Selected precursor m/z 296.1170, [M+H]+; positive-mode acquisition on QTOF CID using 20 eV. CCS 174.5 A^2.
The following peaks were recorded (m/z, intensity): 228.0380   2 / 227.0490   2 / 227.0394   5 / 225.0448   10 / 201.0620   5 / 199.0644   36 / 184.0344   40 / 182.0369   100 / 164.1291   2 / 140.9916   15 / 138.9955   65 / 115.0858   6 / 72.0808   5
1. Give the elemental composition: C14H18ClN3O2
2. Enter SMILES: O=C(NCCNC(=O)c1ccc(Cl)cc1)NCC1CC1
